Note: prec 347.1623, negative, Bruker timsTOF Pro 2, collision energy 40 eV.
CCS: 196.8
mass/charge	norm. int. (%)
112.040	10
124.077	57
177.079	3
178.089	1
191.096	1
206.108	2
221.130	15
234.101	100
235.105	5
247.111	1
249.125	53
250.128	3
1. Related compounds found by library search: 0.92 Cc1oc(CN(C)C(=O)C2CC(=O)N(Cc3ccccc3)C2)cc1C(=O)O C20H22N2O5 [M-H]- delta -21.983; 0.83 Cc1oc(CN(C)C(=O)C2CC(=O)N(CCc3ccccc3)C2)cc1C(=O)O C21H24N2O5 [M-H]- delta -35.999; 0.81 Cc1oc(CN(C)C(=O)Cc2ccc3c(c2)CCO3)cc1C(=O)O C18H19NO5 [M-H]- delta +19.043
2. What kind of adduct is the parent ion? [M-H]-
3. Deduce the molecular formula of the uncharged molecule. C18H24N2O5
4. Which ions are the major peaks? 249.125 C13H17N2O3-; 234.101 C12H14N2O3-; 221.130 C12H17N2O2-; 124.077 C7H10NO-; 112.040 C5H6NO2-
5. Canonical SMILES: Cc1oc(CN(C)C(=O)C2CC(=O)N(C3CCCC3)C2)cc1C(=O)O
